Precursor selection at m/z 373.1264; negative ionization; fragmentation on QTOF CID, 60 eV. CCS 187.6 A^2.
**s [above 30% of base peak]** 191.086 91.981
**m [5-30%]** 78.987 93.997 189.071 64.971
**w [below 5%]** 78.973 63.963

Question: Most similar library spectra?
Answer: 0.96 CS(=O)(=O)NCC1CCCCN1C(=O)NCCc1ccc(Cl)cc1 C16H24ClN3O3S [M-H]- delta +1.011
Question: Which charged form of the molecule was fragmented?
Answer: [M-H]-
Question: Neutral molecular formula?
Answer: C16H26N2O4S2
Question: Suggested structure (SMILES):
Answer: C1(CNS(C)(=O)=O)CCCCN1S(=O)(=O)Cc1ccc(CC)cc1
